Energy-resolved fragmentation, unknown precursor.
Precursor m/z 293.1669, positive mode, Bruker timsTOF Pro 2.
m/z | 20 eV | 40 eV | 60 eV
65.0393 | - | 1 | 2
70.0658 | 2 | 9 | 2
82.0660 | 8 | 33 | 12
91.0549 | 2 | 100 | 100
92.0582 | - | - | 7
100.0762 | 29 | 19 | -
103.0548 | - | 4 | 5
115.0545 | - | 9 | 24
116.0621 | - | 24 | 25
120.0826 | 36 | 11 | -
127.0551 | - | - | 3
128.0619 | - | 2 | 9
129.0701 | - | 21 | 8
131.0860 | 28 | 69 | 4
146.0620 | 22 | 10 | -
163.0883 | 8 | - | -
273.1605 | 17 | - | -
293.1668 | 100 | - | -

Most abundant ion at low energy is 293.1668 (C16H22FN2O2+); at high energy it is 91.0549 (C4H8FO+).
Q: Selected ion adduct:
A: [M+H]+
Q: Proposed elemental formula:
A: C16H21FN2O2
Q: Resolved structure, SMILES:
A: O=C(NC1CC(c2ccccc2)C1)N1CCC(F)(CO)C1
